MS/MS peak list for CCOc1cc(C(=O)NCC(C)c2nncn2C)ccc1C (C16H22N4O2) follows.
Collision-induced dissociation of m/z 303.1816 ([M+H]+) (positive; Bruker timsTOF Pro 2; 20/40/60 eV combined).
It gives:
x = { 77.0395, 79.0552, 91.0548, 105.0705, 106.0420, 107.0497, 115.0550, 124.0875, 135.0451, 135.0811, 163.0762, 285.1719, 303.1824 };
I = { 13, 10, 21, 5, 4, 9, 4, 32, 14, 13, 100, 13, 60 };
ann = ["C6H5+", "C6H7+", "C7H7+", "C8H9+", "C5H4N3+", "C7H7O+", "C9H7+", "C6H10N3+", "C8H7O2+", "C9H11O+", "C10H11O2+", "C16H21N4O+", "C16H23N4O2+"]
